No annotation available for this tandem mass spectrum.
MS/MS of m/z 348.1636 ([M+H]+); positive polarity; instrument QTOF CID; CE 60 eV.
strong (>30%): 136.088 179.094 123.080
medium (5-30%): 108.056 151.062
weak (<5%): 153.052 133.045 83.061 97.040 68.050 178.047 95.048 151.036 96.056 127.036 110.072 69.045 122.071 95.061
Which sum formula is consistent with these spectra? C17H19F2N5O
Does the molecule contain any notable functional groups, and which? urea; benzene ring; aryl fluoride
Predicted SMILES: C1CCc2nnc(CCNC(=O)N3CCc4c(F)cc(F)cc4C3)n21
